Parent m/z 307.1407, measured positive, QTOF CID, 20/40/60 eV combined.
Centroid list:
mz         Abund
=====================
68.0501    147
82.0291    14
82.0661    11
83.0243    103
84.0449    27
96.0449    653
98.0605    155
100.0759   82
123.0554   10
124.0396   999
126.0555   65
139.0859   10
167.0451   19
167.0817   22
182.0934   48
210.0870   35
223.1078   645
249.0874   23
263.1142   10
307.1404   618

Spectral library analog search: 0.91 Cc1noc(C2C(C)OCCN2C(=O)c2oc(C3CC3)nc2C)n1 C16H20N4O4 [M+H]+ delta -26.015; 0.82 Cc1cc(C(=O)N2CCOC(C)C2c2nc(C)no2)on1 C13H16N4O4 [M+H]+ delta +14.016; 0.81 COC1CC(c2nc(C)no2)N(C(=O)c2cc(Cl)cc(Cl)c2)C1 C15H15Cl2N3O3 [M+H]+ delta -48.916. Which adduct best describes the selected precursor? [M+H]+. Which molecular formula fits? C14H18N4O4. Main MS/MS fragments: 223.1078 C11H15N2O3+; 126.0555 C6H8NO2+; 124.0396 C6H6NO2+; 100.0759 C5H10NO+; 98.0605 C5H8NO+; 96.0449 C5H6NO+; 83.0243 C3H3N2O+; 68.0501 C4H6N+. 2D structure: Cc1noc(C2C(C)OCCN2C(=O)c2oc(C)nc2C)n1. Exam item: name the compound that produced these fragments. (2R,3S)-4-(2,4-dimethyl-1,3-oxazole-5-carbonyl)-2-methyl-3-(3-methyl-1,2,4-oxadiazol-5-yl)morpholine.
